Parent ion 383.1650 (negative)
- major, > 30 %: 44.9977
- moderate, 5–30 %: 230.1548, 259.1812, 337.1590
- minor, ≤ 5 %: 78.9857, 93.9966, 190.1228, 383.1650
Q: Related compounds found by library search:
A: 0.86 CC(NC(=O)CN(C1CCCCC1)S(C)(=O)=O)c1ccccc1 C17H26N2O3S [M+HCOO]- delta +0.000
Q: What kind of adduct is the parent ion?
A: [M+HCOO]-
Q: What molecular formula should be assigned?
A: C17H26N2O3S
Q: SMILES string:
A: CCC(NC(=O)C1CCCN(S(C)(=O)=O)C1)c1ccc(C)cc1
Q: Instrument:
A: Orbitrap ID-X, MSn scans merged into one pseudo-MS2
Q: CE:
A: NCE 15/20/40/60 merged
